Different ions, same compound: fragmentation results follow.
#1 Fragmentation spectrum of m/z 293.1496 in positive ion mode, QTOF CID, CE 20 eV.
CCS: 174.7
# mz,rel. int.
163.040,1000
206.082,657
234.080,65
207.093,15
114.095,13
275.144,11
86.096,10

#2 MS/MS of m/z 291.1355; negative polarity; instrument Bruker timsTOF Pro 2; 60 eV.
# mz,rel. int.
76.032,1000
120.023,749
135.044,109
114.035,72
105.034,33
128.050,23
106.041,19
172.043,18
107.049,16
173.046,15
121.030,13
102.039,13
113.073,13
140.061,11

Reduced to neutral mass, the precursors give 292.1423 from 293.1496 as [M+H]+, 292.1428 from 291.1355 as [M-H]-.
Formula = C15H20N2O4
Fragments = from the [M-H]- precursor, 135.044 C8H7O2-, 120.023 C7H4O2-, 114.035 C8H4N-, 105.034 C7H5O-, 76.032 C6H4-
Smiles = CCCNC(=O)C(C)NC(=O)c1ccc(C(=O)OC)cc1
